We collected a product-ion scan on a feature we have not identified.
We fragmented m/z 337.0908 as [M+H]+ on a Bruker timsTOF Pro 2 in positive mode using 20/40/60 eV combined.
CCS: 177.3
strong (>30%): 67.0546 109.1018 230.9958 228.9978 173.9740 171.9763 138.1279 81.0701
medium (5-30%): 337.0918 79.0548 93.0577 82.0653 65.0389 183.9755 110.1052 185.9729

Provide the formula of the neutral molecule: C16H21BrN2O. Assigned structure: CC(NCC(=O)Nc1cccc(Br)c1)C1CC1C1CC1.
